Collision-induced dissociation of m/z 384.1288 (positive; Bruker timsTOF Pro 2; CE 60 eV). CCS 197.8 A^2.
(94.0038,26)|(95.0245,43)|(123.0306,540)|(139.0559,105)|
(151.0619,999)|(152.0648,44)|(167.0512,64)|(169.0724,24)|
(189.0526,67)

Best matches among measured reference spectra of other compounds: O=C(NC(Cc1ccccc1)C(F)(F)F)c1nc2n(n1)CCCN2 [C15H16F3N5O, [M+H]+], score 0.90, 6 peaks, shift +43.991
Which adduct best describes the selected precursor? [M+H]+
Formulas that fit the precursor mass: C16H16F3N5O3 (+2.6 ppm), C16H19F2N5O2S (-3.2 ppm), C10H25Cl2F2N7S (-5.8 ppm); 120 CHNOPSFCl formulas within 10 ppm
Neutral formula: C16H16F3N5O3
Structural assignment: COC(=O)c1ccc(C(NC(=O)c2nc3n(n2)CCCN3)C(F)(F)F)cc1
